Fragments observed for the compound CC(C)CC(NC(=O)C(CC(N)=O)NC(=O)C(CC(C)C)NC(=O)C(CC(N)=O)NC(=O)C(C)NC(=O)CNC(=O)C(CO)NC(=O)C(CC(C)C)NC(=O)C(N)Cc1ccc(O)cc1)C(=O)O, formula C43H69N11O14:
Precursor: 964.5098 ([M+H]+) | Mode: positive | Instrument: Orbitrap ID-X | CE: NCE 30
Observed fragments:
dominant (>30%): 86.0960, 136.0752, 186.0869, 200.1391, 216.0975, 228.1341, 243.1084, 246.1445, 249.1593, 277.1549, 330.1407, 356.1925, 426.1982, 443.2244
intermediate (5-30%): 87.0548, 379.1609, 398.2037, 425.2143, 561.2678, 589.2611
